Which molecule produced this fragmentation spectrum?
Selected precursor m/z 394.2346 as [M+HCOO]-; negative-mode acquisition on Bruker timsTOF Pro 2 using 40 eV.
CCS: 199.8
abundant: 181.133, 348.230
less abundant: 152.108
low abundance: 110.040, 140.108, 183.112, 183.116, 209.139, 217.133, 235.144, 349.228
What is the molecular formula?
C19H31N3O3
Which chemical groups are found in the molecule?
amide, tertiary amine, piperidine
Any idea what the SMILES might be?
O=C(NCC1CC1)C1CCCN(C(=O)C2CN(C3CCOCC3)C2)C1
